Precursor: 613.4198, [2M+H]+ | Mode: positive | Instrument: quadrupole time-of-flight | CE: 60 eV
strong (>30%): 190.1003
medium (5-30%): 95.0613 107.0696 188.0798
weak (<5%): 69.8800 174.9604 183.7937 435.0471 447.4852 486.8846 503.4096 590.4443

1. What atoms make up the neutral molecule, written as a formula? C16H26N4O2
2. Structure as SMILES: C1CC(=O)NC(c2ccnn2C)C1NC1CC(OC(C)C)C1
